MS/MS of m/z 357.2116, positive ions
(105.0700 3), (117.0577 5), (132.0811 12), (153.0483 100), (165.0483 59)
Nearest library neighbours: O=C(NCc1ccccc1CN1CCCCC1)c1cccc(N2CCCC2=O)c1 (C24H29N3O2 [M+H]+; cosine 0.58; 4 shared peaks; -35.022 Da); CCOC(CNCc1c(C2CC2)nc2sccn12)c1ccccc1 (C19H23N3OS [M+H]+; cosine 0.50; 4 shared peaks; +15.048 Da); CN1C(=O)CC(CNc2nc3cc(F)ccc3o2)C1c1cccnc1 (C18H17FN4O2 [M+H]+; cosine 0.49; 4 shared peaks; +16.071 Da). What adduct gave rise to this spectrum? [M+H]+. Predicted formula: C20H28N4S. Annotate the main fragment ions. 165.0483 C8H9N2S+; 153.0483 C7H9N2S+; 132.0811 C9H10N+; 117.0577 C8H7N+; 105.0700 C8H9+. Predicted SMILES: CCN(CC)Cc1ccc(CNCc2c(C)nc3sc(C)cn23)cc1. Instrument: Bruker timsTOF Pro 2. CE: 40 eV. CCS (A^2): 176.5.
